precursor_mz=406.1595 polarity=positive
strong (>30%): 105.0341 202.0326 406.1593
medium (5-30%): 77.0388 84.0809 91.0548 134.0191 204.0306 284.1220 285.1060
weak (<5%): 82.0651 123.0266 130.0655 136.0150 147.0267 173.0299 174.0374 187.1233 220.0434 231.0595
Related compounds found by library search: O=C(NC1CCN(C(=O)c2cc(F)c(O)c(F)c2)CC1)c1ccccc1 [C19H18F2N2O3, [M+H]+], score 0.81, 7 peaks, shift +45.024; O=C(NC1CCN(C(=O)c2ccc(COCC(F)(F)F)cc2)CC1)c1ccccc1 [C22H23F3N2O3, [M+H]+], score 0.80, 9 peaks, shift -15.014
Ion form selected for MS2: [M+H]+
Uncharged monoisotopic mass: 405.1511
Which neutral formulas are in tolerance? C21H17F2N7 (+2.2 ppm), C12H28N3O10P (+2.5 ppm), C23H23N3O2S (+2.8 ppm), C12H23N9O5S (-5.1 ppm), C16H20FN9OS (+6.6 ppm); 138 CHNOPSFCl formulas within 10 ppm
Which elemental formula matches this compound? C23H23N3O2S
Elemental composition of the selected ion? C23H24N3O2S+
Are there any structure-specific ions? 105.0341 = benzoyl; 91.0548 = benzyl/tropylium; 84.0809 = tetrahydropyridinium (piperidine type); 77.0388 = phenyl
Structure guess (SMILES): O=C(NC1CCN(C(=O)c2csc(Cc3ccccc3)n2)CC1)c1ccccc1
Instrument: Bruker timsTOF Pro 2
CE: stepped 20/40/60 eV
Collision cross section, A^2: 194.2
